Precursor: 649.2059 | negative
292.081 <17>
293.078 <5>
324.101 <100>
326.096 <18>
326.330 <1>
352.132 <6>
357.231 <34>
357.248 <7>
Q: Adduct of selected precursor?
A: [2M-H]-
Q: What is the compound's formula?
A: C16H20ClNO4
Q: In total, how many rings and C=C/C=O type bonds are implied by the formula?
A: 7
Q: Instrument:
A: Bruker timsTOF Pro 2
Q: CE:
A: 40 eV
Q: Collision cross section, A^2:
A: 245.3
